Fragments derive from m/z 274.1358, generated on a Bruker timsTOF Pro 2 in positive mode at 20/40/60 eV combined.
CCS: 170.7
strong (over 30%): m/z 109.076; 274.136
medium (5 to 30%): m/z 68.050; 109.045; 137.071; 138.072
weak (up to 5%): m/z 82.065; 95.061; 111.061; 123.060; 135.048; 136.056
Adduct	[M+H]+
Formula	C15H16FN3O
Name	2-(3,5-dimethyl-1H-pyrazol-4-yl)-1-(4-fluoro-2,3-dihydro-1H-isoindol-2-yl)ethan-1-one
Smiles	Cc1n[nH]c(C)c1CC(=O)N1Cc2cccc(F)c2C1
